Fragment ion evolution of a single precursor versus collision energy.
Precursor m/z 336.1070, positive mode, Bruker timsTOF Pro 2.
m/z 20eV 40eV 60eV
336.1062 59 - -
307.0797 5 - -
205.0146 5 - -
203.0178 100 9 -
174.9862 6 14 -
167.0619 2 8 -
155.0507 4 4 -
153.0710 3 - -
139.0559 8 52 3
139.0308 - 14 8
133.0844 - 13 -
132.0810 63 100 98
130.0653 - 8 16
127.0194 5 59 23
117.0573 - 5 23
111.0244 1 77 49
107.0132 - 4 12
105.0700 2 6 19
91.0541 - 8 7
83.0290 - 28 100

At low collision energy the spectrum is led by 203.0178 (C8H8FO3S+); at high energy, 83.0290 (C5H4F+) takes over.
{"adduct": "[M+H]+", "fragments": "203.0178 C8H8FO3S+; 174.9862 C6H4FO3S+; 139.0559 C8H8FO+; 132.0810 C9H10N+; 130.0653 C9H8N+; 117.0573 C8H7N+; 111.0244 C6H4FO+; 105.0700 C8H9+", "formula": "C17H18FNO3S", "smiles": "CCOc1cc(S(=O)(=O)N2CCc3ccccc3C2)ccc1F"}
